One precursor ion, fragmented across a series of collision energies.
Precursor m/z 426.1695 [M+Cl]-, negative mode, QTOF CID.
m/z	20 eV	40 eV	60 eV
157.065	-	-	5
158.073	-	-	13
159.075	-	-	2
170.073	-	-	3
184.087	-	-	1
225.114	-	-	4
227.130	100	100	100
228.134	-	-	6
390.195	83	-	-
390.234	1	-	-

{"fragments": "390.195 C22H24N5O2-, 227.130 C13H15N4-, 158.073 C9H8N3-", "formula": "C22H25N5O2", "name": "N-{[3-(hydroxymethyl)phenyl]methyl}-3-(5-phenyl-1H-1,2,4-triazol-3-yl)piperidine-1-carboxamide", "smiles": "O=C(NCc1cccc(CO)c1)N1CCCC(c2n[nH]c(-c3ccccc3)n2)C1"}
